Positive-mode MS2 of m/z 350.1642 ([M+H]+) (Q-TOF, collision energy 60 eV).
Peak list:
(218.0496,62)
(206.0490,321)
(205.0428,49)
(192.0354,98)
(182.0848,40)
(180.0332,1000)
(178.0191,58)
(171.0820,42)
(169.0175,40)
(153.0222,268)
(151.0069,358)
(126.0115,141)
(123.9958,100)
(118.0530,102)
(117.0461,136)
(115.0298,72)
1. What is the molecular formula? C18H24ClN3O2
2. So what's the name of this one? 5-chloro-4-methyl-2-{4-[(oxan-2-yl)methoxy]piperidin-1-yl}pyridine-3-carbonitrile
3. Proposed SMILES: c1(C#N)c(N2CCC(OCC3CCCCO3)CC2)ncc(Cl)c1C
